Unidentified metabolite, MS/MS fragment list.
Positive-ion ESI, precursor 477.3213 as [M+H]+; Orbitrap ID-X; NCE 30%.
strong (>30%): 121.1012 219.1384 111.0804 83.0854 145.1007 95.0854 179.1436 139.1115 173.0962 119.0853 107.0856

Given [M+H]+, one obtains M = 477.3213 - 1.0073 = 476.3140 Da.
Mass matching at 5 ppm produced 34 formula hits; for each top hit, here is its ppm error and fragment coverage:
C28H44O6 +0.5 ppm, 100%
C29H40N4O2 -2.3 ppm, 100%
C20H42FN8O2P -2.5 ppm, 100%
C29H45FO2S +3.3 ppm, 100%
C26H41FN4O3 -4.7 ppm, 100%
Coverage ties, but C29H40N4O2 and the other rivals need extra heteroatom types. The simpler C28H44O6 is right (+0.5 ppm; RDBE 7).
Top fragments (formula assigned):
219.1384 C14H19O2+, loss of C14H26O4
179.1436 C12H19O+, loss of C16H26O5
173.0962 C12H13O+, loss of C16H32O5
145.1007 C11H13+, loss of C17H32O6
139.1115 C9H15O+, loss of C19H30O5
121.1012 C9H13+, loss of C19H32O6
111.0804 C7H11O+, loss of C21H34O5
95.0854 C7H11+, loss of C21H34O6
83.0854 C6H11+, loss of C22H34O6
Product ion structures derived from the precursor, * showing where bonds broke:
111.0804 *C(O)CC(=C)C(C)C
95.0854 *C(*)CC(=C)C(C)C
83.0854 *CC(=C)C(C)C
This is Ergosta-7,24(28)-dien-6-one, 2,3,14,20,22-pentahydroxy-, (2beta,3beta,5beta,22R)- (C28H44O6): C=C(CC(O)C(C)(O)C1CCC2(O)C3=CC(=O)C4CC(O)C(O)CC4(C)C3CCC12C)C(C)C
Configuration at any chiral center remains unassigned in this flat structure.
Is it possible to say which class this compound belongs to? Steroids and steroid derivatives / Bile acids, alcohols and derivatives
Dominant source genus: Polyporus
